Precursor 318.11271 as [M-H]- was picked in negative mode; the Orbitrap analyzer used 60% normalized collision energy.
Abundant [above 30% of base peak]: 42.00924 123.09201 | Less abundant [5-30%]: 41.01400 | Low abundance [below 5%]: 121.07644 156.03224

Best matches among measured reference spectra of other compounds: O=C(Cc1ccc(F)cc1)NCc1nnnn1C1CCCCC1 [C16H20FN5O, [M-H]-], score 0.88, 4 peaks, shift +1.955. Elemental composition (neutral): C15H18ClN5O. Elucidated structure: O=C(NCc1nnnn1C1CCCCC1)c1ccccc1Cl.
